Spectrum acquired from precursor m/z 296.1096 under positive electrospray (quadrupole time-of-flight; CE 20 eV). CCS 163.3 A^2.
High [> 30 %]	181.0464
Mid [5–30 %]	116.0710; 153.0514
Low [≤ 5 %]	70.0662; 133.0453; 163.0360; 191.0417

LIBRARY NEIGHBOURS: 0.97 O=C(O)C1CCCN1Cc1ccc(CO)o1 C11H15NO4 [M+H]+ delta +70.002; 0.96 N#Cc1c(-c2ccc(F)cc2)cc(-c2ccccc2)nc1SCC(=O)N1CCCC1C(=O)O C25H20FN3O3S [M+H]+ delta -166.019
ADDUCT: [M+H]+
FORMULA: C15H15F2NO3
PRECURSOR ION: C15H16F2NO3+
RDBE: 8
SMILES: O=C(O)CN(C(=O)C1CC1c1ccc(F)cc1F)C1CC1
NAME: 2-{N-cyclopropyl-1-[2-(2,4-difluorophenyl)cyclopropyl]formamido}acetic acid
